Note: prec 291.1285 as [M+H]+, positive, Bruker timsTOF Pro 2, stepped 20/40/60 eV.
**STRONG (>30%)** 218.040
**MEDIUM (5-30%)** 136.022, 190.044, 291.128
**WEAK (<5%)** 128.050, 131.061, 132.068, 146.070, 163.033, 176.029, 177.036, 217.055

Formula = C14H18N4OS
Smiles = CC(C)CNC(=O)CSc1nncn1-c1ccccc1
